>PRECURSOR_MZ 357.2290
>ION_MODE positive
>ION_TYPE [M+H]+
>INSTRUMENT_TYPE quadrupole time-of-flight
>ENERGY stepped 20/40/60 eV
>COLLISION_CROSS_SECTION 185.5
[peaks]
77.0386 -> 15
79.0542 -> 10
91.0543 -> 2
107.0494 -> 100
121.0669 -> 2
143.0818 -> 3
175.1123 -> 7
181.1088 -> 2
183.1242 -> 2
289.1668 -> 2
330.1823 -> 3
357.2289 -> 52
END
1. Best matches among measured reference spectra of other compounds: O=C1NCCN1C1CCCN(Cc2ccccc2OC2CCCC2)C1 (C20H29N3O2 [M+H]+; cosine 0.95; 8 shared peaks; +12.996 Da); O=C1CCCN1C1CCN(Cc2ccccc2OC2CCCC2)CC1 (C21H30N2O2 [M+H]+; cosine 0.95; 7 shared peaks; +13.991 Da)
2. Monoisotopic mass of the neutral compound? 356.2212
3. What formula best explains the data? C20H28N4O2
4. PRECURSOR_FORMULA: C20H29N4O2+
5. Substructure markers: 77.0386 = phenyl
6. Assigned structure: C1C(c2cn(C)nn2)C(OC)CN1Cc1ccccc1OC1CCCC1
